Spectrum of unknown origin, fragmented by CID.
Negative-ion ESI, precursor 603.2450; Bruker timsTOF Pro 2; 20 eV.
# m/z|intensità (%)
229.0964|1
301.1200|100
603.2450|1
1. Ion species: [2M-H]-
2. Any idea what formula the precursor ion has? C32H35N4O8-
3. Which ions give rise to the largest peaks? 301.1200 C16H17N2O4-
4. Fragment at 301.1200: C16H17N2O4-
5. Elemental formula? C16H18N2O4
6. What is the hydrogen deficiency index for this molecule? 9
7. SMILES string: O=C(O)CCN(C(=O)c1ccc2c(c1)CCC(=O)N2)C1CC1
